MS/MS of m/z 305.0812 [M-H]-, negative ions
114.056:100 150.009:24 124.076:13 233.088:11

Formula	C14H15ClN4O2
Groups	carboxylic acid, tertiary amine, benzene ring, pyrrolidine, aryl chloride
Smiles	C1CC(C(=O)O)N(Cc2cn(-c3ccc(Cl)cc3)nn2)C1
Instrument	Bruker timsTOF Pro 2
Collision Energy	20 eV
Ccs	179.9
